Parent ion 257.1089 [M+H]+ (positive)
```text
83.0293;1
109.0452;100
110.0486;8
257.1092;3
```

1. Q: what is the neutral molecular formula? C15H13FN2O
2. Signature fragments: 109.0452 = fluorobenzyl
3. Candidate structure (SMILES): Cc1cc(C)n(Cc2cccc(F)c2)c(=O)c1C#N
4. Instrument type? Bruker timsTOF Pro 2
5. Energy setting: 20 eV
6. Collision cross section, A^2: 157.0
